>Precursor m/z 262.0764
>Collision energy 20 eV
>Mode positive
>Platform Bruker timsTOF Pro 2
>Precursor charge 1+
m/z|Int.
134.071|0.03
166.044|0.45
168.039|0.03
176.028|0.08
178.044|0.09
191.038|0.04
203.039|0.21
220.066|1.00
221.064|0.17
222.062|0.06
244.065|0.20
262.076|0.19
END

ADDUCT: [M+H]+
FORMULA: C11H11N5OS
NAME: 5,6-dimethyl-3-{[(5-methyl-1,2,4-oxadiazol-3-yl)methyl]sulfanyl}pyridazine-4-carbonitrile
SMILES: Cc1nc(CSc2nnc(C)c(C)c2C#N)no1
